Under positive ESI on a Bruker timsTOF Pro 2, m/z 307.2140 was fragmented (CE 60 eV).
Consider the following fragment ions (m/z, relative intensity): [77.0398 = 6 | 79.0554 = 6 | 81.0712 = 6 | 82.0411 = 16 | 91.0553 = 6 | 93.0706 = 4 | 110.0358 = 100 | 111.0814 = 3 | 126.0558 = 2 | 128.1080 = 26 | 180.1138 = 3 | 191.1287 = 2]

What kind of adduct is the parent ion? [M+H]+
What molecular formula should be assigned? C16H26N4O2
Assigned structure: CC(C)CCn1ccc(NC(=O)N2CCC3(CCOC3)C2)n1
